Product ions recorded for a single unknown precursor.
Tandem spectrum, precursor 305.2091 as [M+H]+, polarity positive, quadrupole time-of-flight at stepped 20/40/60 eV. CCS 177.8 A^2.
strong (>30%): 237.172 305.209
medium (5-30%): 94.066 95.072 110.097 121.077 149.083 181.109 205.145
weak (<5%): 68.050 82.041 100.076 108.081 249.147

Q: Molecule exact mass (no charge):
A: 304.2012
Q: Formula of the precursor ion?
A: C15H25N6O+
Q: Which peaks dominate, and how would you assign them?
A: 249.147 C11H17N6O+, 237.172 C12H21N4O+, 205.145 C11H17N4+, 181.109 C8H13N4O+, 149.083 C7H9N4+, 121.077 C7H9N2+, 95.072 C6H9N+, 94.066 C6H8N+
Q: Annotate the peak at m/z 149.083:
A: C7H9N4+
Q: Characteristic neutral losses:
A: C4H8 (butene) to 249.147
Q: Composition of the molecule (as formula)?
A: C15H24N6O
Q: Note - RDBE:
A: 7
Q: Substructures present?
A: methoxy; tertiary amine; pyrrolidine; imidazole
Q: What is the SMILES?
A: COC1CC(c2ncc[nH]2)N(Cc2cn(C(C)(C)C)nn2)C1
